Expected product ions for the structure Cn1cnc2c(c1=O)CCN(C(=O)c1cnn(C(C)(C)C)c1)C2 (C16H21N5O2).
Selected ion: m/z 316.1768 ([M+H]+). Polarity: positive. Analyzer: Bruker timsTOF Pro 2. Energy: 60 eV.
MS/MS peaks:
80.050:6 92.050:8 95.024:100 96.045:6 97.077:3 108.045:5 109.076:6 110.072:2 125.071:6 137.072:21 149.072:4 164.083:3 166.098:5
